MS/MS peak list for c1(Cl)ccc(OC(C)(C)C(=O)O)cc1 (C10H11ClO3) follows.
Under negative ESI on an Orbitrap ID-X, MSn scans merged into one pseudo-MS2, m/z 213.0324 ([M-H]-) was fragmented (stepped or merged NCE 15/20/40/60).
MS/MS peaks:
85.0291	13	C4H5O2-
91.0185	2	C6H3O-
126.9952	100	C6H4ClO-
213.0318	3	C10H10ClO3-
